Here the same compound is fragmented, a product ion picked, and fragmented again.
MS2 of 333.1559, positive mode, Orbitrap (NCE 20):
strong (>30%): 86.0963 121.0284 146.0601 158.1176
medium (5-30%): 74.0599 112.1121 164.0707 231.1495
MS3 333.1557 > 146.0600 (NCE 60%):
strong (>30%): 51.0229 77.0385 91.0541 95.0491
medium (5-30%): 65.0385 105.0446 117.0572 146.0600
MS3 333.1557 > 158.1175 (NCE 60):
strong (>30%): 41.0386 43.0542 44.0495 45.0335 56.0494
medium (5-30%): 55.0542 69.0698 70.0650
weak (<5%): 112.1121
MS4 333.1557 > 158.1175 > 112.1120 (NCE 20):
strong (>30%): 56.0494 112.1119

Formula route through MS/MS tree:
C16H21N4O4+ -(C8H5N3O2)-> C8H16NO2+ -(CH2O2)-> C7H14N+
1. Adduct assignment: [M+H]+
2. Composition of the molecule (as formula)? C16H20N4O4
3. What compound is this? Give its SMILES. C(CC(C)C)(NC(=O)C(C)n1nnc2ccccc2c1=O)C(=O)O
